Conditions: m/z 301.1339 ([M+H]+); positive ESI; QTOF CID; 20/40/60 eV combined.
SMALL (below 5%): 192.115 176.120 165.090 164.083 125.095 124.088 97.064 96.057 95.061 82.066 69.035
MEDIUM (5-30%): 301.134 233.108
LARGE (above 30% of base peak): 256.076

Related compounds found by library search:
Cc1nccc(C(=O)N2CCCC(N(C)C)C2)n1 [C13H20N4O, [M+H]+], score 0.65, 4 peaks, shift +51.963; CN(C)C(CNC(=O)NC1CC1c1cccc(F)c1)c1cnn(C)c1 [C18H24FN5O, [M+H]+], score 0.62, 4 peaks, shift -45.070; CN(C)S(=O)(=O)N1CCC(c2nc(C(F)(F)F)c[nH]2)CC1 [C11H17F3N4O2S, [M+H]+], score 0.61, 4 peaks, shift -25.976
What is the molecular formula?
C12H20N4O3S
Formula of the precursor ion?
C12H21N4O3S+
For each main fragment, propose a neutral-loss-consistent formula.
256.076 C10H14N3O3S+, 233.108 C8H17N4O2S+, 176.120 C10H14N3+, 164.083 C8H10N3O+, 124.088 C6H10N3+, 82.066 C5H8N+
Give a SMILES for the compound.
CN(C)S(=O)(=O)N1CCCC(c2noc(C3CC3)n2)C1
